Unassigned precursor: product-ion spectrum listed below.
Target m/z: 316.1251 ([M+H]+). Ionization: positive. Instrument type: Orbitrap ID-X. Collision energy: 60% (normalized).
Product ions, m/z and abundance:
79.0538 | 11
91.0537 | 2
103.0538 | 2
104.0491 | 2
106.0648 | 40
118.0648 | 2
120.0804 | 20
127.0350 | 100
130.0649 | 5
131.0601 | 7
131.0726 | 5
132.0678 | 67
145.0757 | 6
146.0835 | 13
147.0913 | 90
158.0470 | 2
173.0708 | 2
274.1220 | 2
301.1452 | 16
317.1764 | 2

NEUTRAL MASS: 315.1183
PRECURSOR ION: C17H16F2N3O+
FRAGMENTS: 147.0913 C9H11N2+; 146.0835 C9H10N2+; 132.0678 C8H8N2+; 127.0350 C7H5F2+; 106.0648 C7H8N+
FORMULA: C17H15F2N3O
RDBE: 11
GROUPS: urea, benzene ring, indole, aryl fluoride
SMILES: Fc1cccc(F)c1CNC(=O)Nc1cn(C)c2ccccc12
